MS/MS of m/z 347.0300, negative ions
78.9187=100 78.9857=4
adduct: [M-H]-
formula: C17H17BrO3
groups: carboxylic acid, benzene ring, aryl bromide
smiles: CC(C)c1ccc(OC(C(=O)O)c2ccccc2)c(Br)c1
instrument: Orbitrap ID-X
collision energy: NCE 15
